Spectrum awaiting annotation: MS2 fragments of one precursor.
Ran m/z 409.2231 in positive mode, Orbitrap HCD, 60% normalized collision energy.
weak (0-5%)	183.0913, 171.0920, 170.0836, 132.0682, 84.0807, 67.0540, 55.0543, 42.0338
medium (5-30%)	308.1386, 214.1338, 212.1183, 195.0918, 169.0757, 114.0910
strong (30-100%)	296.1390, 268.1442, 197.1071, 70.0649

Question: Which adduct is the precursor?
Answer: [M+H]+
Question: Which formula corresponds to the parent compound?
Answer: C23H28N4O3
Question: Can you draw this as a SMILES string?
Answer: O=C(C1CC(=O)N(C2CCOCC2)C1)N1CCC(c2ccc3cccnc3n2)CC1
